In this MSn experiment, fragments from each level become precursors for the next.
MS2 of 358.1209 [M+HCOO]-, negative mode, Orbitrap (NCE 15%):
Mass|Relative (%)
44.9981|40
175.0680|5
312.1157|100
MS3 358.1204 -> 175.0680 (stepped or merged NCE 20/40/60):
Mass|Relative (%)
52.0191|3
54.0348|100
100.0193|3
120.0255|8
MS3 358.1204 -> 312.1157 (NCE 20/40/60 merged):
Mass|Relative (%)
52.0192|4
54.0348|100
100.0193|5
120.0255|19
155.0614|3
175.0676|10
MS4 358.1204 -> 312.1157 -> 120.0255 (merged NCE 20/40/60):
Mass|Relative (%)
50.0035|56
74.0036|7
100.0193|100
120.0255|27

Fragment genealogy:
C18H17FN3O4- -(C8H9NO4)-> C10H8FN2-
C18H17FN3O4- -(CH2O2)-> C17H15FN3O2-
1. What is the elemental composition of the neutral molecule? C17H16FN3O2
2. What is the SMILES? Cn1nc(-c2ccc(F)cc2)cc1C(=O)NCCc1ccoc1
